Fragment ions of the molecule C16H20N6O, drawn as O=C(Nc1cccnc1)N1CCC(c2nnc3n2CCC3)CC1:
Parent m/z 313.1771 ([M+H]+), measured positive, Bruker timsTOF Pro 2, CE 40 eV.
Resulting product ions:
> [82.066 2] C5H8N+
> [110.072 7] C5H8N3+
> [121.040 69] C6H5N2O+
> [176.119 11] C10H14N3+
> [191.130 6] C10H15N4+
> [193.146 100] C10H17N4+
> [219.125 3] C11H15N4O+
CCS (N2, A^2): 173.9
